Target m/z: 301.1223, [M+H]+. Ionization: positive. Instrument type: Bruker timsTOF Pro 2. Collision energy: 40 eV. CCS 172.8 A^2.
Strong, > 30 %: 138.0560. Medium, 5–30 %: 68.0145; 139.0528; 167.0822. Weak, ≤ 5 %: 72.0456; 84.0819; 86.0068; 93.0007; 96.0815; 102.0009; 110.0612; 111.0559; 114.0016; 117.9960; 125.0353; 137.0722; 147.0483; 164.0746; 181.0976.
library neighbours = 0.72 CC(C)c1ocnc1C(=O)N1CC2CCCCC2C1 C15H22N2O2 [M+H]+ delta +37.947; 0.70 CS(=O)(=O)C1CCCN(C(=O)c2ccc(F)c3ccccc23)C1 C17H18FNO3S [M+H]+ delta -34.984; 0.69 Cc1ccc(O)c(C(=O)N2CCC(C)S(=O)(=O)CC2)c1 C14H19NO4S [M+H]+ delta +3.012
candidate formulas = C10H21FN2O5S (-1.7 ppm), C13H20N2O4S (+2.2 ppm), C18H17FO3 (-3.8 ppm), C14H13FN6O (+5.1 ppm); 43 CHNOPSFCl formulas within 10 ppm
formula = C13H20N2O4S
rdbe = 5
smiles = CC(C)c1cc(C(=O)N2CCS(=O)(=O)C(C)C2C)on1
